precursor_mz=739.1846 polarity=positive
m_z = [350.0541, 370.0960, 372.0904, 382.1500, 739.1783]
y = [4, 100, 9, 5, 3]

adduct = [2M+H]+
neutral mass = 369.0880
formula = C19H16ClN3O3
precursor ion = C38H33Cl2N6O6+
fragments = 370.0960 C19H17ClN3O3+
instrument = Bruker timsTOF Pro 2
collision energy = 20 eV
ccs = 261.7
